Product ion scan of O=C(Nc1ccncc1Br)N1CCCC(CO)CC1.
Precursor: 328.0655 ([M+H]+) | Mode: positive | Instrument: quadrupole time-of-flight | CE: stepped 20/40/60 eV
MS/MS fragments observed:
0-5%:
88.0398 110.0969 [C7H12N+]
5-30%:
95.0861 [C7H11+] 112.1128 [C7H14N+] 120.0320 [C6H4N2O+] 138.0919 [C8H12NO+] 156.1027 [C8H14NO2+] 172.9717 [C5H6BrN2+] 173.9555
30-100%:
130.1233 [C7H16NO+] 198.9510 [C6H4BrN2O+] 328.0660 [C13H19BrN3O2+]
Ion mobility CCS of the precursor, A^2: 168.9
